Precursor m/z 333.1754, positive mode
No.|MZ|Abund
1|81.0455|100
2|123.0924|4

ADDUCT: [M+H]+
CANDIDATE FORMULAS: C17H30ClO2P (+2.8 ppm), C17H24N4OS (+3.1 ppm), C12H24F4N4S (+7.1 ppm), C16H28O5S (+7.2 ppm); 35 CHNOPSFCl formulas within 10 ppm
FORMULA: C17H24N4OS
FRAGMENTS: 123.0924 C7H11N2+; 81.0455 C4H5N2+
SMILES: CC(C)n1cc(CN2CCCN(C(=O)c3ccsc3)CC2)cn1
INSTRUMENT: Bruker timsTOF Pro 2
COLLISION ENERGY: 60 eV
CCS: 181.0
